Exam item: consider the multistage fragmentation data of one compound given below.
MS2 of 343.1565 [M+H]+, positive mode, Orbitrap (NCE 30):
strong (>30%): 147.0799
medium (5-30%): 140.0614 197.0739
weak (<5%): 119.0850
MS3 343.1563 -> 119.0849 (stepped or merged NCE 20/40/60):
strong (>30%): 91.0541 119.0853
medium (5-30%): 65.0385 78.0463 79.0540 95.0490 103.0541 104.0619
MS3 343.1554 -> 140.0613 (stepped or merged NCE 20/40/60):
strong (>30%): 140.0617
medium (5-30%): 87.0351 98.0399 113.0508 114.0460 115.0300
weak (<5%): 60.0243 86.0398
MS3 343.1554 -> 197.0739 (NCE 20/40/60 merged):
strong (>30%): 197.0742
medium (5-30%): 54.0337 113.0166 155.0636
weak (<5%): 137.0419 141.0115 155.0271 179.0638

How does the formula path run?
C18H20FN4O2+ -(C9H9FN4O2)-> C9H11+
C18H20FN4O2+ -(C12H13NO2)-> C6H7FN3+
- Proposed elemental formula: C18H19FN4O2
- Top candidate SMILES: O=C(c1c(C)cc(C)cc1C)N1CCN(c2ncc(F)cn2)C(=O)C1
- Which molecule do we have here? 1-(5-Fluoropyrimidin-2-yl)-4-(2,4,6-trimethylbenzoyl)piperazin-2-one
